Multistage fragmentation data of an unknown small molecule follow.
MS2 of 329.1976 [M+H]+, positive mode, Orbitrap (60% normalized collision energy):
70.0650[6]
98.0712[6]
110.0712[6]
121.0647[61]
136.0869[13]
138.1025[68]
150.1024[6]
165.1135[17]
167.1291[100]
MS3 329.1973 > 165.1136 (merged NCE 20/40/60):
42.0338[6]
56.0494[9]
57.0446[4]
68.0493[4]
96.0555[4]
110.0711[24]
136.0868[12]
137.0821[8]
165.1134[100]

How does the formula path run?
C18H25N4O2+ -(C10H12O2)-> C8H13N4+
Formula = C18H24N4O2
Smiles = COc1ccc(CCC(=O)N2CCCC(c3n[nH]c(C)n3)C2)cc1
Name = 3-(4-METHOXYPHENYL)-1-[3-(5-METHYL-4H-1,2,4-TRIAZOL-3-YL)PIPERIDIN-1-YL]PROPAN-1-ONE
